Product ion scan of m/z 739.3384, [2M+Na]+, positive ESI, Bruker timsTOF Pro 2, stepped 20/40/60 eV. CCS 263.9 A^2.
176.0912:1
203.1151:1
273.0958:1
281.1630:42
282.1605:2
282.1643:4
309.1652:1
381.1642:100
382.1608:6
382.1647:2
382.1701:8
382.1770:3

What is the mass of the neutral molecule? 358.1753. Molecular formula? C17H22N6O3. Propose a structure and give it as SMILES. C#CCCC1(CCC(=O)NC2CCCCC2n2cc(C(=O)O)nn2)N=N1.
